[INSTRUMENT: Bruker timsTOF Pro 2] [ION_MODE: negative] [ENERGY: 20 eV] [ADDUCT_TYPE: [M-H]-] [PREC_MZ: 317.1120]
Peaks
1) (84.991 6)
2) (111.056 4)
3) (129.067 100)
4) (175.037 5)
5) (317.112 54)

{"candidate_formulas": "C10H23ClN2O7 (-0.3 ppm), C14H17F3N2O3 (+0.5 ppm), C15H21F2O3P (-1.1 ppm), C14H23ClN2O2S (+7.5 ppm); 56 CHNOPSFCl formulas within 10 ppm", "formula": "C14H17F3N2O3", "smiles": "OC1CNC(C(=O)NCCc2ccc(OC(F)(F)F)cc2)C1"}
